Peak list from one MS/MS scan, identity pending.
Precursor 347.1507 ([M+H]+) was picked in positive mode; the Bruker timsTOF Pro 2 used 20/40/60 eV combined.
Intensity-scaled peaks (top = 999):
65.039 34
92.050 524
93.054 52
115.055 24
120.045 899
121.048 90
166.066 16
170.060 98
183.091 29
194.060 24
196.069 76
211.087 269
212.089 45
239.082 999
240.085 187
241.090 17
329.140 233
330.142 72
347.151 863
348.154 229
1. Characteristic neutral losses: H2O (water) to 329.140
2. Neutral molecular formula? C20H18N4O2
3. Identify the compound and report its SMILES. Cc1ncccc1C(=O)Nc1cccc(C(=O)NCc2ccccn2)c1
4. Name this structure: 2-methyl-N-(3-{[(pyridin-2-yl)methyl]carbamoyl}phenyl)pyridine-3-carboxamide
